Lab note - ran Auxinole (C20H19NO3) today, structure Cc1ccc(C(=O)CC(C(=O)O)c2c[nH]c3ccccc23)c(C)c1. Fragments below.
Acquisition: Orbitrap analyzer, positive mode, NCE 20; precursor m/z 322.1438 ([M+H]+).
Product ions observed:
strong (>30%): 174.055 [C10H8NO2+] 133.065 [C9H9O+]
weak (<5%): 118.065 [C8H8N+]
